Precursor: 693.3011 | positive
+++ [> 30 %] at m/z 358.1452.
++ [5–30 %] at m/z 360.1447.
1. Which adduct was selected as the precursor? [2M+Na]+
2. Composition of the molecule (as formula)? C18H25NO3S
3. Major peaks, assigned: 358.1452 C18H25NNaO3S+
4. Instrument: Bruker timsTOF Pro 2
5. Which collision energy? 20 eV
6. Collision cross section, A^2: 274.1
